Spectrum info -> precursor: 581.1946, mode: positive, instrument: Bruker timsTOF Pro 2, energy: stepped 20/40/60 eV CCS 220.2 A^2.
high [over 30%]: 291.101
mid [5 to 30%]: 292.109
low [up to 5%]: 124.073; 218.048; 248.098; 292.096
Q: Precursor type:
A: [2M+H]+
Q: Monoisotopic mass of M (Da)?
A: 290.0934
Q: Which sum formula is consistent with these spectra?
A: C14H15ClN4O
Q: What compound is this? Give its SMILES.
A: Cc1c(Cl)cnc(N2CCCC3C(=O)NCC32)c1C#N
